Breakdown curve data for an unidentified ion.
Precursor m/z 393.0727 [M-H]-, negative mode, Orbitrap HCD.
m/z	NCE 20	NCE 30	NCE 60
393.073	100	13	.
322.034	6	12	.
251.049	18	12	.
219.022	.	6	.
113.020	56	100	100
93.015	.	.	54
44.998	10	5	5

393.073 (C18H15F2N2O4S-) rules the low-energy spectrum, and 113.020 (C6H3F2-) rules the high-energy one.
1. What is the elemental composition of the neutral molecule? C18H16F2N2O4S
2. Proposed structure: COC(=O)c1c(NC(=O)c2c(F)cccc2F)sc2c1CCN(C(C)=O)C2
